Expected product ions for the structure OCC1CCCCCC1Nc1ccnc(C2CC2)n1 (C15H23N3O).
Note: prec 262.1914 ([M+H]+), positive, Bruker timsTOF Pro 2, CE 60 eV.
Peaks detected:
m/z	height	annotation
136.0871	100	C7H10N3+
119.0605	59	C7H7N2+
118.0521	2	C7H6N2+
95.0599	3
94.0654	2	C6H8N+
94.0403	4	C4H4N3+
92.0494	16
91.0541	3	C7H7+
81.0707	9	C6H9+
79.0550	13	C6H7+
79.0289	2	C4H3N2+
77.0397	5
69.0452	45
68.0500	16	C4H6N+
67.0547	9	C5H7+
65.0396	3	C5H5+
CCS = 164.7
